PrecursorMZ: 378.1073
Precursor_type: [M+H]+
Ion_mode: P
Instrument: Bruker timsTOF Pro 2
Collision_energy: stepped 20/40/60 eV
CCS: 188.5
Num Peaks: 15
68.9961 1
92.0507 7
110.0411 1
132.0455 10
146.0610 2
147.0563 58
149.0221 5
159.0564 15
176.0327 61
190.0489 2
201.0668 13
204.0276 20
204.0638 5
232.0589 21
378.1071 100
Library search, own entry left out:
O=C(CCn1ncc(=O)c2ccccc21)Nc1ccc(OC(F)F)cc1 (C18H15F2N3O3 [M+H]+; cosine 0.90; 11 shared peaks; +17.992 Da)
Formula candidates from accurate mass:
C11H14F3N9OS (+1.6 ppm), C18H14F3N3O3 (+3.4 ppm), C12H16FN5O8 (+4.6 ppm), C11H20FNO12 (+8.1 ppm); 130 CHNOPSFCl formulas within 10 ppm
Best-fit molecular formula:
C18H14F3N3O3
Identify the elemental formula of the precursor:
C18H15F3N3O3+
Note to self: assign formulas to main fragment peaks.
232.0589 C10H9F3NO2+; 204.0638 C9H9F3NO+; 204.0276 C8H5F3NO2+; 176.0327 C7H5F3NO+
Substructures:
amide; benzene ring; trifluoromethyl
Compound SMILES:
c1ccc2c(=O)cnn(CCC(=O)Nc3ccc(OC(F)(F)F)cc3)c2c1
